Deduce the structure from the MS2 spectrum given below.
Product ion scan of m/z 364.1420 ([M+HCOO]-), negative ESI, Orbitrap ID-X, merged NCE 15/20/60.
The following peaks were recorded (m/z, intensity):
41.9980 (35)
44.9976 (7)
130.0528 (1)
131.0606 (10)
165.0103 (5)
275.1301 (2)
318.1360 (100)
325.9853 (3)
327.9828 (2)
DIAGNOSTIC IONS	41.9980 = cyanate
FORMULA	C18H17N5O
RDBE	13
SMILES	Cc1nc2ccccc2n1Cc1nc2ccccc2n1CC(N)=O
